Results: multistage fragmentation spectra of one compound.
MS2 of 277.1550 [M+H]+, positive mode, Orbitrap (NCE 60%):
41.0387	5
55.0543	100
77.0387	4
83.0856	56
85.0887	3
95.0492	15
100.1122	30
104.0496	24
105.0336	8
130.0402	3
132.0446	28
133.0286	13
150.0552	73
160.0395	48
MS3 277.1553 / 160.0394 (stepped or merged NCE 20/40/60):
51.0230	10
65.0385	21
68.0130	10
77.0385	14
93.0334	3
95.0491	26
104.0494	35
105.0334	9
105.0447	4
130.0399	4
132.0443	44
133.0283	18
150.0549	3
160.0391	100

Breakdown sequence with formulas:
C15H21N2O3+, minus C6H15NO gives C9H6NO2+
Q: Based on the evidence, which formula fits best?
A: C15H20N2O3
Q: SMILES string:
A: CC(C)(O)C(C)(C)NC(=O)Cc1noc2ccccc12
